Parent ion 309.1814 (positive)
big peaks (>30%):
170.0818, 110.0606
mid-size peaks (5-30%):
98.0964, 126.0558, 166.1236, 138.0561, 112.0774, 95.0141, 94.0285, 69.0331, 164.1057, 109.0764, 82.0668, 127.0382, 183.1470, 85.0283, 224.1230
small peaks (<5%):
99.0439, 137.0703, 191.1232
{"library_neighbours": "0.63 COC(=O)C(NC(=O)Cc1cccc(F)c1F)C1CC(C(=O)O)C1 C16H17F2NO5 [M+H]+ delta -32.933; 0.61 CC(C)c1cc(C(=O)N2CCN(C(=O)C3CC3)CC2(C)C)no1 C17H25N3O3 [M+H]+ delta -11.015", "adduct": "[M+H]+", "formula": "C16H24N2O4", "precursor_ion": "C16H25N2O4+", "fragments": "170.0818 C8H12NO3+; 166.1236 C10H16NO+; 138.0561 C7H8NO2+; 126.0558 C6H8NO2+; 112.0774 C6H10NO+; 110.0606 C6H8NO+; 98.0964 C6H12N+; 95.0141 C5H3O2+", "smiles": "COC(=O)C1CC1C(=O)N1CCN(C(=O)C2CC2)CC1(C)C", "name": "methyl 2-(4-cyclopropanecarbonyl-2,2-dimethylpiperazine-1-carbonyl)cyclopropane-1-carboxylate", "instrument": "Bruker timsTOF Pro 2", "collision_energy": "40 eV", "ccs": "254.4"}
